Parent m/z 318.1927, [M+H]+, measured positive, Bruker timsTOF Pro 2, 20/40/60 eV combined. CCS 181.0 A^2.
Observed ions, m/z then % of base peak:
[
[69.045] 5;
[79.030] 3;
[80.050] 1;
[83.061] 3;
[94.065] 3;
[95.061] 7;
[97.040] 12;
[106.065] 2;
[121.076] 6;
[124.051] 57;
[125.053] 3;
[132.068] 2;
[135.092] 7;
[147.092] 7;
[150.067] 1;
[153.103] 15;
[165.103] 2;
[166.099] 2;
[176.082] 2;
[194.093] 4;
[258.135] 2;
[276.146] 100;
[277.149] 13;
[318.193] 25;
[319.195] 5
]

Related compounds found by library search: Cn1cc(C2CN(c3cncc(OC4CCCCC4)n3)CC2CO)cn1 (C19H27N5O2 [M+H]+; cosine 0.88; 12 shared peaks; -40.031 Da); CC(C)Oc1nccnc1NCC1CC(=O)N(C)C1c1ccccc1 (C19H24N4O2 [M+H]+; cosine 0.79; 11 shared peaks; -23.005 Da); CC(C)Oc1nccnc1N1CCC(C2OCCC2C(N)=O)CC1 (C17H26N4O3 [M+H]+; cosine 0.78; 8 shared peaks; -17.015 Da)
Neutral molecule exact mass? 317.1852
Elemental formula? C16H23N5O2
What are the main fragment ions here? 276.146 C13H18N5O2+, 153.103 C8H13N2O+, 124.051 C5H6N3O+, 97.040 C4H5N2O+, 95.061 C5H7N2+
Which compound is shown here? [(3S,4R)-4-(1-methyl-1H-pyrazol-4-yl)-1-[3-(propan-2-yloxy)pyrazin-2-yl]pyrrolidin-3-yl]methanol
Identify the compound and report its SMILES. C(C)(C)Oc1nccnc1N1CC(CO)C(c2cnn(C)c2)C1
